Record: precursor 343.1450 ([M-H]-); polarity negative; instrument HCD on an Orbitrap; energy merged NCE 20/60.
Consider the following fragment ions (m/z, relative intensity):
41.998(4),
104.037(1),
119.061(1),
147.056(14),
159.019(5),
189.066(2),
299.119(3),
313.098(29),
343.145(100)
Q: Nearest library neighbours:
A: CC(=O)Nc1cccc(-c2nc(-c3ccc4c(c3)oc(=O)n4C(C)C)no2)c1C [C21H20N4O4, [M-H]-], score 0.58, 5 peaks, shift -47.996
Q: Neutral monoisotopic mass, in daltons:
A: 344.1525
Q: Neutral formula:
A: C22H20N2O2
Q: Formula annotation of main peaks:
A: 313.098 C20H13N2O2-, 147.056 C8H7N2O-, 41.998 CNO-
Q: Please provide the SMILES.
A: CC(=O)N(C)c1ccc(NC(=O)c2ccc(-c3ccccc3)cc2)cc1
